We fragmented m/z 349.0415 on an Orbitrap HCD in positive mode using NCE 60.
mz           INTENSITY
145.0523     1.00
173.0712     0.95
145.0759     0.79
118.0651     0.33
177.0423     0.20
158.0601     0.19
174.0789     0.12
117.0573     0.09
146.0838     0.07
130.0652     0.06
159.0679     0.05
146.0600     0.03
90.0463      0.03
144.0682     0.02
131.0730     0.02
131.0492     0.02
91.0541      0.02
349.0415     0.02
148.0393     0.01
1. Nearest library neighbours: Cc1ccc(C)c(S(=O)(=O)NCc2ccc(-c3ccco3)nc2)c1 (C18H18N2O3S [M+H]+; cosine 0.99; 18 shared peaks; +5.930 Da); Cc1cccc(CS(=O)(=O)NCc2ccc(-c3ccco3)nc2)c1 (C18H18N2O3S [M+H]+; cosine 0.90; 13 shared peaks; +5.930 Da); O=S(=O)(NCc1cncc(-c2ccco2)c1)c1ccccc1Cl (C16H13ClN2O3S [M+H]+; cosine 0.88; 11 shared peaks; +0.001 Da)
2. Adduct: [M+H]+
3. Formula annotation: C16H13ClN2O3S
4. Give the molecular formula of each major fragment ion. 174.0789 C10H10N2O+; 173.0712 C10H9N2O+; 158.0601 C10H8NO+; 146.0838 C9H10N2+; 145.0759 C9H9N2+; 130.0652 C9H8N+; 118.0651 C8H8N+; 117.0573 C8H7N+
5. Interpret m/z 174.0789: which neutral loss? C6H4ClO2S
6. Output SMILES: c1ccc(Cl)c(S(=O)(=O)NCc2ccc(-c3ccoc3)nc2)c1
